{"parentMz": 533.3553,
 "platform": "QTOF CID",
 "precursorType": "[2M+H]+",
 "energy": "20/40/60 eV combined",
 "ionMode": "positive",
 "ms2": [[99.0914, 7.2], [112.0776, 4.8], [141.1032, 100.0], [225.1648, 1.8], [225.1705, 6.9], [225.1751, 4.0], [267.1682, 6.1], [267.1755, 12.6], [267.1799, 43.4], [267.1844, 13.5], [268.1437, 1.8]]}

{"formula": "C13H22N4O2", "smiles": "CC(=O)N1CCN(Cc2nnc(C(C)(C)C)o2)CC1"}
